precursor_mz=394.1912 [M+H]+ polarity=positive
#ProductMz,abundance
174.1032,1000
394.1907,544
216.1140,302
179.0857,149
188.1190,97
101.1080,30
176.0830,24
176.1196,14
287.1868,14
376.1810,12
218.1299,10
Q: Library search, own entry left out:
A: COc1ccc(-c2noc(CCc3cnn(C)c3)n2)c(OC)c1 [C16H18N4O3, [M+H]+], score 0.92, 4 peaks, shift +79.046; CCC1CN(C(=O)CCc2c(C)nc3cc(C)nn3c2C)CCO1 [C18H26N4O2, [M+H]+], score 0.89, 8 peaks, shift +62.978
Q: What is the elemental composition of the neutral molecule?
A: C18H27N5O3S
Q: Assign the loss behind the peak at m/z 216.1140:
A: C6H14N2O2S
Q: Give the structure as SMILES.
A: Cc1cc2nc(C)c(CCC(=O)N3CCCN(S(C)(=O)=O)CC3)c(C)n2n1
Q: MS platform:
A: Bruker timsTOF Pro 2
Q: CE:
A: 40 eV
Q: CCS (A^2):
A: 180.3
